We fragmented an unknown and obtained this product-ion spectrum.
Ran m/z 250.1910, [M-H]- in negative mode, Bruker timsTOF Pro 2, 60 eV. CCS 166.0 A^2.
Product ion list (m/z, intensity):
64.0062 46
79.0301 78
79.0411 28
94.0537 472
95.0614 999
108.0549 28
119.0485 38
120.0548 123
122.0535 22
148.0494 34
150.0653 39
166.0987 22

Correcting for [M-H]-, the parent compound comes out at 250.1910 + 1.0073 = 251.1983 Da.
The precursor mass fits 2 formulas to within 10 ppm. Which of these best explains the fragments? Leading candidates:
C7H22FN9 +0.2 ppm, 1%
C14H25N3O -5.9 ppm, 16%
Formula C14H25N3O matches the most product ion signal (-5.9 ppm, 4 rings plus double bonds).
Product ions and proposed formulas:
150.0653 C7H8N3O-, loss of C7H16
120.0548 C6H6N3-, loss of C8H18O
95.0614 C5H7N2-, loss of C9H17NO
94.0537 C5H6N2-, loss of C9H18NO
79.0301 C4H3N2-, loss of C10H21NO
Likely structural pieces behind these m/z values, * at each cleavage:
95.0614 *c1nc(C)[nH]c1C
94.0537 *c1nc(C)[nH]c1C
Formula C14H25N3O - structure CCC(CC)CN(CC)C(=O)c1nc(C)[nH]c1C.
